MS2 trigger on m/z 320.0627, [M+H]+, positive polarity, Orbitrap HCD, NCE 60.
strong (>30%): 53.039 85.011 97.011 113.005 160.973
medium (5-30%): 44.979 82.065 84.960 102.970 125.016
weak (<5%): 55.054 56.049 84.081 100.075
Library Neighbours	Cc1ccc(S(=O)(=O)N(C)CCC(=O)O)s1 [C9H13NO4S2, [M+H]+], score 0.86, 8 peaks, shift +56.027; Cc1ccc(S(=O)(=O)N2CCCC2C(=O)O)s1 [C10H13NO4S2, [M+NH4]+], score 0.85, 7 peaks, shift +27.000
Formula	C12H17NO5S2
Precursor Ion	C12H18NO5S2+
Fragments	160.973 C5H5O2S2+; 97.011 C5H5S+; 53.039 C4H5+
Smiles	O=C(O)COC1CCN(S(=O)(=O)c2sccc2C)CC1
